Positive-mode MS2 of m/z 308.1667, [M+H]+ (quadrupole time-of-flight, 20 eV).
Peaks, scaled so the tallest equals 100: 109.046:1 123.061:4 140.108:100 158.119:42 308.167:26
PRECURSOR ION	C17H23FNO3+
FORMULA	C17H22FNO3
RDBE	7
SMILES	C1CCN(C(=O)CCc2ccc(F)cc2)C(CCC(=O)O)C1
